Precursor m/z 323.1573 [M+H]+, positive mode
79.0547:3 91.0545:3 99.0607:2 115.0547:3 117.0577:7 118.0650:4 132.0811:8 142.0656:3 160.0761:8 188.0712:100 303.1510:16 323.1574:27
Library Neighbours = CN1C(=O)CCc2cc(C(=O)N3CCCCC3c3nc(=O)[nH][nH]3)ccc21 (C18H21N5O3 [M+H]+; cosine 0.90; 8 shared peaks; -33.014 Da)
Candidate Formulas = C17H20F2N2O2 (+2.3 ppm), C15H25F2O3P (-2.8 ppm), C12H21ClF2N6 (+5.0 ppm), C10H23N6O4P (-5.6 ppm), C20H19FN2O (+5.8 ppm); 37 CHNOPSFCl formulas within 10 ppm
Formula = C17H20F2N2O2
Neutral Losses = FH (hydrogen fluoride) to 303.1510
Smiles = CN1C(=O)CCc2cc(C(=O)NCC3CCCC3(F)F)ccc21
Instrument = Bruker timsTOF Pro 2
Collision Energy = stepped 20/40/60 eV
Ccs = 177.8
